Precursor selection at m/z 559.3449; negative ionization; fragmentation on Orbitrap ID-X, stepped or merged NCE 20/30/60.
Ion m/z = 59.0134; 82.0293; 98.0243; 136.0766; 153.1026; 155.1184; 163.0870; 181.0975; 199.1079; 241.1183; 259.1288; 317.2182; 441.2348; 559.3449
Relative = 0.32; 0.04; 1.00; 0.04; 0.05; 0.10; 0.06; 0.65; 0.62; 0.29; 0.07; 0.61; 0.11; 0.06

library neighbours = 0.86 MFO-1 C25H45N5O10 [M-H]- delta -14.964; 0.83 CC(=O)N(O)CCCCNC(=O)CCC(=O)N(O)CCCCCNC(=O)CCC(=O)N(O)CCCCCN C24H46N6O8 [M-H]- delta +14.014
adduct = [M-H]-
formula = C25H48N6O8
np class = Fatty acids / Fatty amides / N-acyl amines
groups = amide, primary amine
smiles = CC(=O)N(O)CCCCCNC(=O)CCC(=O)N(O)CCCCCNC(=O)CCC(=O)N(O)CCCCCN
name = deferoxamine
